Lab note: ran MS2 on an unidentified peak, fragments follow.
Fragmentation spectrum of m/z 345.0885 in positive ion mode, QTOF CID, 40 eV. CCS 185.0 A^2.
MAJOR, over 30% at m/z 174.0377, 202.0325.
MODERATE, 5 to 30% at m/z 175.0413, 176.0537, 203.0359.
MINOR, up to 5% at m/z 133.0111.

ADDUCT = [M+H]+
FORMULA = C15H15F3N2O2S
GROUPS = amide, alcohol, benzene ring, thiazole, trifluoromethyl
NAME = 3-(2-methyl-1,3-thiazol-4-yl)-N-(4,4,4-trifluoro-3-hydroxybutyl)benzamide
SMILES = Cc1nc(-c2cccc(C(=O)NCCC(O)C(F)(F)F)c2)cs1
